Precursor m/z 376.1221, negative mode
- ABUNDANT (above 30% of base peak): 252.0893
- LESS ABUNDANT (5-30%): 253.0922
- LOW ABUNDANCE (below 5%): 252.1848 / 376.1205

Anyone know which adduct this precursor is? [M-H]-. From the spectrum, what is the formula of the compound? C20H16FN5O2. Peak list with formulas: 252.0893 C13H10N5O-. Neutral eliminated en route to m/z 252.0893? C7H5FO. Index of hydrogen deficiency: 15. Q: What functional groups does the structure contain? benzene ring; pyrazole; pyrimidine; aryl fluoride. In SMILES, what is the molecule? O=c1[nH]c(N2CCOc3cccc(F)c3C2)nc2c1cnn2-c1ccccc1. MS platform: Bruker timsTOF Pro 2. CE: 20 eV. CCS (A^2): 186.8.
